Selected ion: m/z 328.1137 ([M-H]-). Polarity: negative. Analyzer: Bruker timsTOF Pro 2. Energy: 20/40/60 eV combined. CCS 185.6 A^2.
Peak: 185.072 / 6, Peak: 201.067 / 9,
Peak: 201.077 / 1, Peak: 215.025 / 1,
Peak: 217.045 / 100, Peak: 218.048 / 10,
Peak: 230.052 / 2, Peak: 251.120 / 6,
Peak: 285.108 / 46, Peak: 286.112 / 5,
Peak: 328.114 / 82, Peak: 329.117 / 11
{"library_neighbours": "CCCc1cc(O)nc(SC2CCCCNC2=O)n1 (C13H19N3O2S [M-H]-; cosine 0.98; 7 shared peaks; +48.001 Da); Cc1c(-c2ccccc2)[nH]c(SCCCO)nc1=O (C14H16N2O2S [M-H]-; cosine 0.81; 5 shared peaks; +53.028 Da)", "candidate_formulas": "C14H18ClF2N5 (-2.7 ppm), C17H19N3O2S (+3.6 ppm), C11H19ClF3N5O (-6.2 ppm); 51 CHNOPSFCl formulas within 10 ppm", "formula": "C17H19N3O2S", "neutral_losses": "CHNO (isocyanic acid) to 285.108", "rdbe": "10", "smiles": "Cc1c(-c2ccccc2)[nH]c(SC2CCCCNC2=O)nc1=O"}
